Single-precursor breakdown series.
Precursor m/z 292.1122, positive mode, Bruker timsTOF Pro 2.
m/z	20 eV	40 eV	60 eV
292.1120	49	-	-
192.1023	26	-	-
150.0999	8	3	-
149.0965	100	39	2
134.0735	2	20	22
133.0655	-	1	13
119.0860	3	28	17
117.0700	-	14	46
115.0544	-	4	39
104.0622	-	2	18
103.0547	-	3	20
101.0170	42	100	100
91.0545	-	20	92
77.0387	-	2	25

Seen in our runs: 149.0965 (C10H13O+) tops the low-energy scan, 101.0170 (C3H5N2S+) tops the high-energy scan.
Question: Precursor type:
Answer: [M+H]+
Question: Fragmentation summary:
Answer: 192.1023 C11H14NO2+, 149.0965 C10H13O+, 133.0655 C9H9O+, 119.0860 C9H11+, 117.0700 C9H9+, 115.0544 C9H7+, 104.0622 C8H8+, 103.0547 C8H7+
Question: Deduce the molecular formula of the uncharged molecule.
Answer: C14H17N3O2S
Question: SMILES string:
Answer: COc1ccc(C)cc1CCNC(=O)c1snnc1C
